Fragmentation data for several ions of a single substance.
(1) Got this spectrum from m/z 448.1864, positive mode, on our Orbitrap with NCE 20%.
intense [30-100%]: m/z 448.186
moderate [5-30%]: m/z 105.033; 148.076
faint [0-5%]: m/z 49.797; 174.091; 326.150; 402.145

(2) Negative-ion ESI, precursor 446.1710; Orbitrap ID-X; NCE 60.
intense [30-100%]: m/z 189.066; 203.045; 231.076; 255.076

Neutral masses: 447.1791 from 448.1864 as [M+H]+; 447.1783 from 446.1710 as [M-H]-.
1. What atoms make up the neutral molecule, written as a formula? C25H25N3O5
2. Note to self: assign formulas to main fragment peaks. from the [M+H]+ precursor, 402.145 C23H20N3O4+; 326.150 C18H20N3O3+; 148.076 C9H10NO+; 105.033 C7H5O+
3. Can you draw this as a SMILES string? CCOC(=O)c1ccc(N2CCN(C(=O)c3ccccc3)CC2)c(NC(=O)c2ccco2)c1
